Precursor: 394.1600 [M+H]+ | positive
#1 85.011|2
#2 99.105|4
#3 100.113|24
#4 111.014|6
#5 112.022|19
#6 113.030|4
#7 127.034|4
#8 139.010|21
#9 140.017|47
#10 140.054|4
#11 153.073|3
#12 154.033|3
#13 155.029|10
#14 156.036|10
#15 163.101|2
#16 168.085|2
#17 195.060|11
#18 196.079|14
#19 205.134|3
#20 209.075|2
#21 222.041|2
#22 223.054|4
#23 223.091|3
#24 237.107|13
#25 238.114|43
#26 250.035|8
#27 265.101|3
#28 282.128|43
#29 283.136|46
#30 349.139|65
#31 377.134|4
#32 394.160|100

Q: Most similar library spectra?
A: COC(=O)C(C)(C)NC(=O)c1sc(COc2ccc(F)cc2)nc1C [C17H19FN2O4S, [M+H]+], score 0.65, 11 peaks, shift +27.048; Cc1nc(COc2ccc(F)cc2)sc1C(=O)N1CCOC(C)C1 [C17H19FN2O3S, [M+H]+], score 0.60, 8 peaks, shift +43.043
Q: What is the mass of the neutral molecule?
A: 393.1522
Q: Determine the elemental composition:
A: C19H24FN3O3S
Q: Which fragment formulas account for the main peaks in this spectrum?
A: 377.134 C19H22FN2O3S+, 349.139 C18H22FN2O2S+, 282.128 C13H20N3O2S+, 250.035 C12H9FNO2S+, 100.113 C6H14N+
Q: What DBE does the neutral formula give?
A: 9
Q: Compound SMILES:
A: CCC(NC(=O)c1sc(COc2ccc(F)cc2)nc1C)(C(N)=O)C(C)C
Q: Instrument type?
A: Bruker timsTOF Pro 2
Q: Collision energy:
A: 20/40/60 eV combined
Q: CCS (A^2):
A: 200.8
